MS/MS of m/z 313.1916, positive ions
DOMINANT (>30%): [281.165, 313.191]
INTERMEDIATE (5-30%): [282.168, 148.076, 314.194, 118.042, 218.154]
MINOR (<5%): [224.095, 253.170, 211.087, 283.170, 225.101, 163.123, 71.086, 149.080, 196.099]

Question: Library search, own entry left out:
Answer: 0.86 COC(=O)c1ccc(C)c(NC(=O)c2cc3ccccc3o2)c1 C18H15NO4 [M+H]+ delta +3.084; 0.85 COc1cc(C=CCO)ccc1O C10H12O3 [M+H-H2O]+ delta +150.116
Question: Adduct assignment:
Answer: [M+H]+
Question: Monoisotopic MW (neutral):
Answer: 312.1838
Question: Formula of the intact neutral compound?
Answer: C19H24N2O2
Question: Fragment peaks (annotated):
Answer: 281.165 C18H21N2O+; 224.095 C14H12N2O+; 218.154 C14H20NO+; 148.076 C9H10NO+; 118.042 C8H6O+
Question: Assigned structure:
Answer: CC(C)(C)CN(C(=O)c1ccc(COC)cc1)c1cccnc1
Question: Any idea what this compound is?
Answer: N-(2,2-dimethylpropyl)-4-(methoxymethyl)-N-(pyridin-3-yl)benzamide
Question: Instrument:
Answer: Bruker timsTOF Pro 2
Question: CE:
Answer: 20 eV
Question: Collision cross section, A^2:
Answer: 182.7
